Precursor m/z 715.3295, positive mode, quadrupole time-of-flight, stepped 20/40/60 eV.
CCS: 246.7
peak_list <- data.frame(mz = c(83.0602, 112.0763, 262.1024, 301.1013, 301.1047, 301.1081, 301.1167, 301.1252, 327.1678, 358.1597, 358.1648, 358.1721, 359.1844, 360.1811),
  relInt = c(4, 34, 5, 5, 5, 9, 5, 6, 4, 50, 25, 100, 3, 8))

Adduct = [2M+H]+
Formula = C18H20FN5O2
Smiles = CN1CCOC(CNC(=O)c2ccc(F)c(C#N)c2)C1c1cncn1C
